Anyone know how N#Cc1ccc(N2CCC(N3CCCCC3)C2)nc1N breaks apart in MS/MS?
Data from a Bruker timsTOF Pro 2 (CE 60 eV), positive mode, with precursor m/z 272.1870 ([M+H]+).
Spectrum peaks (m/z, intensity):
<pre>
91.029: 50.6% (C5H3N2+)
98.096: 13.4% (C6H12N+)
116.050: 5.9%
118.040: 100.0% (C6H4N3+)
132.056: 6.0% (C7H6N3+)
143.060: 5.9% (C9H7N2+)
147.067: 15.5% (C7H7N4+)
158.059: 8.8% (C8H6N4+)
159.066: 6.2% (C8H7N4+)
161.083: 7.0% (C8H9N4+)
171.067: 19.7% (C9H7N4+)
185.082: 5.8% (C10H9N4+)
</pre>
